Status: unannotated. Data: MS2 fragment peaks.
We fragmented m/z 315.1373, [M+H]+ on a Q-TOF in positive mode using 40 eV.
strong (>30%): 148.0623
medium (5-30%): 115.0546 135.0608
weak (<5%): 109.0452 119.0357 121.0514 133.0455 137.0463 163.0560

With [M+H]+ as the ion type, we get M = 315.1373 - 1.0073 = 314.1300.
How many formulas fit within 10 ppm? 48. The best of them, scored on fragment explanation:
C12H16F2N6O2 -0.8 ppm, 100%
C13H20FN4O2P -2.4 ppm, 100%
C15H15FN6O +2.8 ppm, 100%
C14H20ClFN4O -3.0 ppm, 100%
C14H19FN2O5 +7.1 ppm, 100%
Peak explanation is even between C15H15FN6O and C12H16F2N6O2. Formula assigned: C15H15FN6O (+2.8 ppm, RDBE 11).
Key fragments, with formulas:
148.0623 C6H6N5+, loss of C9H10FNO
135.0608 C9H8F+, loss of C6H8N6O
115.0546 C9H7+, loss of C6H9FN6O
109.0452 C7H6F+, loss of C8H10N6O; fluorobenzyl
Each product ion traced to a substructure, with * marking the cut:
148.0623 *CNc1ncnc2[nH]ncc12
135.0608 *CC(*)Cc1ccc(F)cc1
109.0452 *Cc1ccc(F)cc1
Pretty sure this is 2-[(4-fluorophenyl)methyl]-3-({1H-pyrazolo[3,4-d]pyrimidin-4-yl}amino)propanamide, C15H15FN6O, SMILES NC(=O)C(CNc1ncnc2[nH]ncc12)Cc1ccc(F)cc1.
